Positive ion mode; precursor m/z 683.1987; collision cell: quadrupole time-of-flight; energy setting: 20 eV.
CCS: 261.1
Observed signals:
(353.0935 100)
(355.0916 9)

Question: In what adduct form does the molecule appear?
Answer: [2M+Na]+
Question: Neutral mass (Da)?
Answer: 330.1038
Question: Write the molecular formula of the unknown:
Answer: C17H18N2O3S
Question: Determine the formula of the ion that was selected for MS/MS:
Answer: C34H36N4NaO6S2+
